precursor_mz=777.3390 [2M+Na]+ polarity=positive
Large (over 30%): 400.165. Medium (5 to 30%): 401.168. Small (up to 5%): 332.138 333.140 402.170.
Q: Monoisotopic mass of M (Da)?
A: 377.1751
Q: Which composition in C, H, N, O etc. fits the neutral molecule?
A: C19H24FN3O4
Q: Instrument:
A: Bruker timsTOF Pro 2
Q: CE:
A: 60 eV
Q: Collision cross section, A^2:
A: 257.7
